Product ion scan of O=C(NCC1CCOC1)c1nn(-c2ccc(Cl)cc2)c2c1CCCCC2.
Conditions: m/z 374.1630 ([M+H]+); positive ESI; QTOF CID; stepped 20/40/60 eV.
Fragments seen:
Short (up to 5%) | 272.0948 [C15H15ClN3+] 243.0683 [C14H12ClN2+] 217.0525 [C12H10ClN2+] 216.0434 210.1140 209.1073 [C14H13N2+] 195.0924 [C13H11N2+] 183.1015 182.0891 138.0111 122.0607 111.0004 [C6H4Cl+] 91.0548
Medium (5 to 30%) | 245.0808 229.0527 [C13H10ClN2+]
Tall (over 30%) | 374.1638 [C20H25ClN3O2+] 273.0793 [C15H14ClN2O+]
Collision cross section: 193.0
